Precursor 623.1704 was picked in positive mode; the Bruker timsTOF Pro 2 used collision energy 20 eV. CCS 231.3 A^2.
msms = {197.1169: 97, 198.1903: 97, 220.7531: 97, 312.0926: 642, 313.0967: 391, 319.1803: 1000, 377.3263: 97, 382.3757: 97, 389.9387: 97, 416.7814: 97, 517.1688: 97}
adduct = [2M+H]+
formula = C14H17NO5S
rdbe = 7
smiles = O=C(Cc1cccc(C(=O)O)c1)NC1CCCS(=O)(=O)C1
